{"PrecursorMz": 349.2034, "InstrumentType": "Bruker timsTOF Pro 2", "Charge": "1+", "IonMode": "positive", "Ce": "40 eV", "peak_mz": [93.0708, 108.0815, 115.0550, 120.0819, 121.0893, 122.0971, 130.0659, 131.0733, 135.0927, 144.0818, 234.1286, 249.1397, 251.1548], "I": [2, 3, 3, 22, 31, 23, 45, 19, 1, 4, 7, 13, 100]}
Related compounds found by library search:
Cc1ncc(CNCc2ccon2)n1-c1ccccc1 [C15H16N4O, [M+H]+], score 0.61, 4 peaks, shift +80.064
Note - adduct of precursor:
[M+H]+
Provide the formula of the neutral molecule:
C21H24N4O
Give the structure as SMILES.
CCc1nnc(C2Cc3ccccc3CN2Cc2cc(C)cc(C)n2)o1
